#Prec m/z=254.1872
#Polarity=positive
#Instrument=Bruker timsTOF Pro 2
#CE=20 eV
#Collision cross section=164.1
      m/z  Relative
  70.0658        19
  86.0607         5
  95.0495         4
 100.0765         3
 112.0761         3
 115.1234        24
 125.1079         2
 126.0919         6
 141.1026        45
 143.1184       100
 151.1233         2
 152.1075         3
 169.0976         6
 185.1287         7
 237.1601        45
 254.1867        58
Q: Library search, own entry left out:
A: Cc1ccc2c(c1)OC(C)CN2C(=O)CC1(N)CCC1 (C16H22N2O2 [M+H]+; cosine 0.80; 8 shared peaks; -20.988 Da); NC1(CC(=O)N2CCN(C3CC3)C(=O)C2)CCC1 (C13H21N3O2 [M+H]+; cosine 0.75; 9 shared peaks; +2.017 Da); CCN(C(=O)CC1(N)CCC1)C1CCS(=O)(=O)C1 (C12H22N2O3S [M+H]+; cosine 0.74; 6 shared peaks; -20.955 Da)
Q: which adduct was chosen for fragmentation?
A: [M+H]+
Q: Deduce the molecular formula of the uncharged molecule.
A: C13H23N3O2
Q: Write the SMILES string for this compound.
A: CN1CCN(C(=O)CC2(N)CCC2)C(C)(C)C1=O
Q: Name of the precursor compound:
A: 4-[2-(1-aminocyclobutyl)acetyl]-1,3,3-trimethylpiperazin-2-one
